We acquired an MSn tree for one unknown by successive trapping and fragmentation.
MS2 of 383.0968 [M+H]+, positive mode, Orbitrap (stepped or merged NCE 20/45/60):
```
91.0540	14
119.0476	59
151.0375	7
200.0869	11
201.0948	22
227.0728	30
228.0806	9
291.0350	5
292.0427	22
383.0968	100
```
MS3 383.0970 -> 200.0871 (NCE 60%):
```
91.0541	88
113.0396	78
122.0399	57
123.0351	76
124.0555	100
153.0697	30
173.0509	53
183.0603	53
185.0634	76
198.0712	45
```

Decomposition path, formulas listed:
C19H16FN4O2S+ -(C6H5N3O2S)-> C13H11FN+
{"formula": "C19H15FN4O2S", "smiles": "O=S(=O)(c1ccc2nncn2c1)N(Cc1ccccc1)c1cccc(F)c1", "name": "N-BENZYL-N-(3-FLUOROPHENYL)-[1,2,4]TRIAZOLO[4,3-A]PYRIDINE-6-SULFONAMIDE"}
